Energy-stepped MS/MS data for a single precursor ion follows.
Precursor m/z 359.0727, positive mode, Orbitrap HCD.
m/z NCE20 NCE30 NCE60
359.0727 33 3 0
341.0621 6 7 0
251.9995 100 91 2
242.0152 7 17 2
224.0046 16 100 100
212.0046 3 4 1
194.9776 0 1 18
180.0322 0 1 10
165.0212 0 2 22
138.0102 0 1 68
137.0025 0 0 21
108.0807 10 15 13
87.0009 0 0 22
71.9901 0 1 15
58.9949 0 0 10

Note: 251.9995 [C10H7ClN3OS+] is the top peak at low CE, replaced by 224.0046 [C9H7ClN3S+] once the energy is high.
How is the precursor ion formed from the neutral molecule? [M+H]+
Major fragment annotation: 251.9995 C10H7ClN3OS+; 224.0046 C9H7ClN3S+; 194.9776 C8H4ClN2S+; 108.0807 C7H10N+; 71.9901 C2H2NS+
From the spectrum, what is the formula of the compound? C17H15ClN4OS
Structure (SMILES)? Cc1ccccc1NC(=O)CSc1n[nH]c(-c2ccc(Cl)cc2)n1
